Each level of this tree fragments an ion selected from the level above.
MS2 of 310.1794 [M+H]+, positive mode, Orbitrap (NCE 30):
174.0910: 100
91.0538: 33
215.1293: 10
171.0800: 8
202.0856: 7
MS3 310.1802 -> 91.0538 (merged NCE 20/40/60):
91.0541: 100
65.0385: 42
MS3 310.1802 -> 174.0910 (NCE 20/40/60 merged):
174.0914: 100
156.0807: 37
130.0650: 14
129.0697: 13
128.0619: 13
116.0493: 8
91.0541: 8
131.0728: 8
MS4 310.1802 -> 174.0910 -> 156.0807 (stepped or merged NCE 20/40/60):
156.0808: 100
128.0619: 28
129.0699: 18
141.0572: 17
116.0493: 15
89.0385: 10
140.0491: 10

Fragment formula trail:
C20H24NO2+ -(C13H17NO2)-> C7H7+
C20H24NO2+ -(C9H12O)-> C11H12NO+ -(H2O)-> C11H10N+
What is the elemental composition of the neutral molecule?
C20H23NO2
What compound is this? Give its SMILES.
CCCOc1ccc(C2CC(=O)Nc3cc(C)c(C)cc32)cc1
